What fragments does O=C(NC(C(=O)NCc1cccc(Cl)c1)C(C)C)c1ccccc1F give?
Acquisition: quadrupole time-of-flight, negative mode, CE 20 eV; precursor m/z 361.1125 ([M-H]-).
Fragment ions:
strong (>30%): 361.1134 [C19H19ClFN2O2-] 265.0756 [C13H14ClN2O2-]
medium (5-30%): 222.0200 [C10H7ClN2O2-] 174.0921 [C11H12NO-]
